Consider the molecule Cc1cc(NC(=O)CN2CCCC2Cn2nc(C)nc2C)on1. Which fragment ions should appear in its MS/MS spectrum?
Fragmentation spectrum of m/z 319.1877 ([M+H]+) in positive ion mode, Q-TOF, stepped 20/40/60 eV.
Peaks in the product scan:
```
{82.029, 7} C4H4NO+
{84.081, 5} C5H10N+
{96.082, 36} C6H10N+
{124.076, 29} C7H10NO+
{141.103, 4} C7H13N2O+
{193.145, 5} C10H17N4+
{222.124, 100} C11H16N3O2+
{319.188, 14} C15H23N6O2+
```
Collision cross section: 167.9
